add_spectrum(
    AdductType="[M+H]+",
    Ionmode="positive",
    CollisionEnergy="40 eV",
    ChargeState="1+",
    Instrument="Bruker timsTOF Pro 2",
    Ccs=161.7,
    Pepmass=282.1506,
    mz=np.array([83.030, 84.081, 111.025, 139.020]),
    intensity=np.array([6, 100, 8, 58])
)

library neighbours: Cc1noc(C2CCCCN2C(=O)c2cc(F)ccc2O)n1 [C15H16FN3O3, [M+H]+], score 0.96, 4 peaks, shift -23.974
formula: C15H20FNO3
fragments: 139.020 C7H4FO2+, 111.025 C6H4FO+, 84.081 C5H10N+, 83.030 C5H4F+
smiles: c1cc(F)cc(C(=O)N2CCCC(OCCC)C2)c1O
